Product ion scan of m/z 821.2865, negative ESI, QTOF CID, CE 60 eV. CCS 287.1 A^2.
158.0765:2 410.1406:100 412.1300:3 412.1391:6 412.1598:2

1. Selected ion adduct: [2M-H]-
2. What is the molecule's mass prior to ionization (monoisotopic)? 411.1462
3. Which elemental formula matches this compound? C21H22ClN5O2
4. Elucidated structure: Cn1cc(-c2cncc(C(=O)Nc3ccc(C(=O)N(CC)CC)c(Cl)c3)c2)cn1
